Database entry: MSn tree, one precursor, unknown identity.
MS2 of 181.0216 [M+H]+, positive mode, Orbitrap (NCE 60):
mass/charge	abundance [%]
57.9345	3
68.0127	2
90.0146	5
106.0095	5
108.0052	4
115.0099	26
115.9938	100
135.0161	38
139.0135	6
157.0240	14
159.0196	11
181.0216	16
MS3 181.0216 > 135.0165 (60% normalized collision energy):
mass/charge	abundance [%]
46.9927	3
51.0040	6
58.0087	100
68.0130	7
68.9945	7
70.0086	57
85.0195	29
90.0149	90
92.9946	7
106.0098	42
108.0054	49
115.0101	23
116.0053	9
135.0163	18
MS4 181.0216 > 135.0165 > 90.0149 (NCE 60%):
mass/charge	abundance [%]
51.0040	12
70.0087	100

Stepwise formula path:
C5H4F3N2O2+ -(CH2O2)-> C4H2F3N2+ -(CFN)-> C3H2F2N+
Q: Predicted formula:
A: C5H3F3N2O2
Q: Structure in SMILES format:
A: O=C(O)c1nc[nH]c1C(F)(F)F
